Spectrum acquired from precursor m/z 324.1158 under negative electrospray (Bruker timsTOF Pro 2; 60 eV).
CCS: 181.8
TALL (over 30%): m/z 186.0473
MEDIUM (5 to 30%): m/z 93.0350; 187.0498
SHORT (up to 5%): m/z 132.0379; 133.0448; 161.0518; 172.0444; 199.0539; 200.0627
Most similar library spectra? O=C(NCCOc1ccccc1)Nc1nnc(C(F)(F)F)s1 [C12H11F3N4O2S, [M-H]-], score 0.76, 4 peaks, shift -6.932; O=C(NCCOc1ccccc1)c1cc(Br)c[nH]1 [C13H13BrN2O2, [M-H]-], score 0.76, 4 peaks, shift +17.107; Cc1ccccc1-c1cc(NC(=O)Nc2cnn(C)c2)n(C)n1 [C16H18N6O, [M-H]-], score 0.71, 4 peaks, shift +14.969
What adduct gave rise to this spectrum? [M-H]-
Chemical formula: C18H16FN3O2
Fragment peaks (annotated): 200.0627 C11H7FN3-; 186.0473 C10H5FN3-; 93.0350 C6H5O-
Compound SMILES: O=C(NCCOc1ccccc1)c1c[nH]nc1-c1ccc(F)cc1
